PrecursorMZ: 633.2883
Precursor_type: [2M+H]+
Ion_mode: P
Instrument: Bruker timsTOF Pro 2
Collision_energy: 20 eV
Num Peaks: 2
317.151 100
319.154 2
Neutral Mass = 316.1423
Formula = C17H20N2O4
Fragments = 317.151 C17H21N2O4+
